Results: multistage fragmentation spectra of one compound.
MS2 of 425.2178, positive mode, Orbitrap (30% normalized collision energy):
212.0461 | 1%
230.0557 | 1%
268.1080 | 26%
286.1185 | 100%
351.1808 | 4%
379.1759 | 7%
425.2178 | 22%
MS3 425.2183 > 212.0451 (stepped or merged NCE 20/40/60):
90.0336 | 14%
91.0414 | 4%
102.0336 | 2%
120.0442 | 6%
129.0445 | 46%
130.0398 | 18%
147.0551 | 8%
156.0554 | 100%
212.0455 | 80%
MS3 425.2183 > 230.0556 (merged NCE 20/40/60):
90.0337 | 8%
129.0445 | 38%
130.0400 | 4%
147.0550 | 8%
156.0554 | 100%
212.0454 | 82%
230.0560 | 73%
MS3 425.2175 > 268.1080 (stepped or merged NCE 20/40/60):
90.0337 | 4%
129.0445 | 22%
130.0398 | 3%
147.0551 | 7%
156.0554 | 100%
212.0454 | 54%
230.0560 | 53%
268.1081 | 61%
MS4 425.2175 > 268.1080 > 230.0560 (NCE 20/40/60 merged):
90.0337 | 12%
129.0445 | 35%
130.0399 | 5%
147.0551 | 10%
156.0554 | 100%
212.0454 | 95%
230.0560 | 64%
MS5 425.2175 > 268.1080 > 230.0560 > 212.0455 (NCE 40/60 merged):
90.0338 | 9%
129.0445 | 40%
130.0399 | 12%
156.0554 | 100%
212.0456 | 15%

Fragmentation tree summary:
C23H29N4O4+ -(C12H23NO2)-> C11H6N3O2+
C23H29N4O4+ -(C8H15NO2)-> C15H14N3O2+
1. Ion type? [M+H]+
2. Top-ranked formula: C23H28N4O4
3. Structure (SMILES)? CCOC(=O)C1CCCN(C(=O)c2cc3c(=O)n(CC(C)C)c4ccccc4n3n2)C1
4. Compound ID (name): ETHYL 1-[5-(2-METHYLPROPYL)-4-OXO-4H,5H-PYRAZOLO[1,5-A]QUINOXALINE-2-CARBONYL]PIPERIDINE-3-CARBOXYLATE
